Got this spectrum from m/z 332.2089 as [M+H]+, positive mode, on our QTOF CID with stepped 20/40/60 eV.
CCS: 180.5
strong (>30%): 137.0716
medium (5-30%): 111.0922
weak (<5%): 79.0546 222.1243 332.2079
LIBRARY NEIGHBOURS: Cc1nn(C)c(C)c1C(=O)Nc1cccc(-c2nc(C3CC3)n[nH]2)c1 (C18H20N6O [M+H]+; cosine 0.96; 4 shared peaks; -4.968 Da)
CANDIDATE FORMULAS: C17H25N5O2 (+2.4 ppm), C17H33NOS2 (+3.8 ppm), C14H29ClF3N3 (+4.3 ppm), C16H29NO6 (+6.4 ppm), C12H23F2N9 (-8.5 ppm); 17 CHNOPSFCl formulas within 10 ppm
FORMULA: C17H25N5O2
PRECURSOR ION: C17H26N5O2+
FRAGMENTS: 222.1243 C11H16N3O2+, 137.0716 C7H9N2O+, 111.0922 C6H11N2+
SMILES: CCc1nnc(CC2CCC(NC(=O)c3c(C)nn(C)c3C)C2)o1
